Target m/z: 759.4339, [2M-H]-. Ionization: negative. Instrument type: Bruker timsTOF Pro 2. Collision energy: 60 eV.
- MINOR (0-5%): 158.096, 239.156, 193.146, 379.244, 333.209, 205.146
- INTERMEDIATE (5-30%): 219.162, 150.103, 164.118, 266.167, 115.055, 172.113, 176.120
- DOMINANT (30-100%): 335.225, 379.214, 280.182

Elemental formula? C22H28N4O2. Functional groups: carboxylic acid; tertiary amine; benzene ring; piperazine; pyrimidine. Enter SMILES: CC(C)(C)c1cc(N2CCN(CC=Cc3ccccc3)CC2)nc(C(=O)O)n1.
